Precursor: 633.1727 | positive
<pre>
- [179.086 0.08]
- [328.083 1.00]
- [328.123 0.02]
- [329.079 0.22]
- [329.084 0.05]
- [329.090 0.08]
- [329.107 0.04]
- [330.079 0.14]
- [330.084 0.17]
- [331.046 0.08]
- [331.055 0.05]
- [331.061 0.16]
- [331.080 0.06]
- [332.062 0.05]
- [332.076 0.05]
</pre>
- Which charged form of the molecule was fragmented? [2M+Na]+
- Top-ranked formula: C15H16ClN3O2
- Annotated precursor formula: C30H32Cl2N6NaO4+
- 2D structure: Cc1ncn(CCC(=O)Nc2cccc(Cl)c2)c(=O)c1C
- Instrument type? Bruker timsTOF Pro 2
- Collision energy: stepped 20/40/60 eV
